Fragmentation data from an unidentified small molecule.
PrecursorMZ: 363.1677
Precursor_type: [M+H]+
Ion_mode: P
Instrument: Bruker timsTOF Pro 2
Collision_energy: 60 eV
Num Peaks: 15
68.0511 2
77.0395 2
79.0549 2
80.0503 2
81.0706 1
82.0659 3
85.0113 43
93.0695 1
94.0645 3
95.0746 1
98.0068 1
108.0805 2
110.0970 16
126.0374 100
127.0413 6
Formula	C18H26N4S2
Smiles	c1(C)nc(C)sc1CN1CCC2(CC1)CC2N(C)Cc1nccs1
